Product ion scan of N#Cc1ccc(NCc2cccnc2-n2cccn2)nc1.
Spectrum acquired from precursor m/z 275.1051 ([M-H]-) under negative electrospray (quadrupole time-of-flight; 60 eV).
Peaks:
>30%: 117.045 [C7H5N2-] | 5-30%: 67.030 [C3H3N2-]	90.036 [C6H4N-]	91.030 [C5H3N2-] | <5%: 116.025 [C6H2N3-]	142.041 [C8H4N3-]
